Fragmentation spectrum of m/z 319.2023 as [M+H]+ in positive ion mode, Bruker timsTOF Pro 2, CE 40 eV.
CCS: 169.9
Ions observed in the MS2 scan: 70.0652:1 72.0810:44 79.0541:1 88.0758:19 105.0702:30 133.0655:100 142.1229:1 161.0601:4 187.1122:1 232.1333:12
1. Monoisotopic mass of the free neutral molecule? 318.1943
2. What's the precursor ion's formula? C18H27N2O3+
3. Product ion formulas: 232.1333 C14H18NO2+; 161.0601 C10H9O2+; 133.0655 C9H9O+; 105.0702 C8H9+; 88.0758 C4H10NO+; 72.0810 C4H10N+
4. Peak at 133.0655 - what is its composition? C9H9O+
5. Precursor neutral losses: C4H9NO (morpholine) to 232.1333
6. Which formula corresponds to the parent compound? C18H26N2O3
7. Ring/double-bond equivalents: 7
8. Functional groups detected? amide; tertiary amine; benzene ring; morpholine
9. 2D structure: O1CCN(C(C)(C)CNC(=O)C2COc3ccccc3C2)CC1
